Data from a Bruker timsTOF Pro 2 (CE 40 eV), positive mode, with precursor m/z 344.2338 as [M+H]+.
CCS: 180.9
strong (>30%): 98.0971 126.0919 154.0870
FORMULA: C20H29N3O2
SMILES: c1c(C)cccc1NC1CCN(C(=O)CN2CCCCCC2=O)CC1
